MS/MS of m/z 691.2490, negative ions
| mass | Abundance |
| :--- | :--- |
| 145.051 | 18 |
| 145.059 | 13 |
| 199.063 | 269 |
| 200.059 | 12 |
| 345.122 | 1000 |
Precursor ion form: [2M-H]-. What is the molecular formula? C17H14N8O. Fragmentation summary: 345.122 C17H13N8O-; 199.063 C10H7N4O-. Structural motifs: amide, benzene ring, pyridine. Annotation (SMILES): Cc1nc(-c2cccc(NC(=O)c3ccnc(-n4cncn4)c3)c2)n[nH]1. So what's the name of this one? N-[3-(5-methyl-1H-1,2,4-triazol-3-yl)phenyl]-2-(1H-1,2,4-triazol-1-yl)pyridine-4-carboxamide. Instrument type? Bruker timsTOF Pro 2. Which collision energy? stepped 20/40/60 eV. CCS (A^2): 265.1.
